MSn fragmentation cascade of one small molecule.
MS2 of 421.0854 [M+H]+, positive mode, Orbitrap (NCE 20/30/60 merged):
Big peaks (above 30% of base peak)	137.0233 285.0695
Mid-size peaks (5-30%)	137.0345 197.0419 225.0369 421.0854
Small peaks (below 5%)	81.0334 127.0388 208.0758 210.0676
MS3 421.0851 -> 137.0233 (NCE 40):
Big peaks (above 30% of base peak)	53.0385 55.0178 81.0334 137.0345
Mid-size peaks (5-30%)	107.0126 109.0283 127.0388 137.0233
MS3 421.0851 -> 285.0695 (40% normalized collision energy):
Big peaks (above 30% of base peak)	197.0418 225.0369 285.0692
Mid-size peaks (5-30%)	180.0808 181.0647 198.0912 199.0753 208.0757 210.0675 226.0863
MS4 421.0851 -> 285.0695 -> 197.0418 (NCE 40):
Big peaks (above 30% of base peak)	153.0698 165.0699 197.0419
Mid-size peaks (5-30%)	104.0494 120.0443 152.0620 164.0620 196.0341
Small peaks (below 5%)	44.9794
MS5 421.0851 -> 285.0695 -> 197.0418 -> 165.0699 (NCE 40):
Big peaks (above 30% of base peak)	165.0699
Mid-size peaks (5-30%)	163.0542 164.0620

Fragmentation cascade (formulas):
C22H17N2O5S+ -(C15H12N2O2S)-> C7H5O3+
C22H17N2O5S+ -(C7H4O3)-> C15H13N2O2S+
- Which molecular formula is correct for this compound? C22H16N2O5S
- Compound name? COH29
- SMILES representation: O=C(Nc1nc(-c2ccc(O)c(O)c2)c(-c2ccccc2)s1)c1ccc(O)c(O)c1
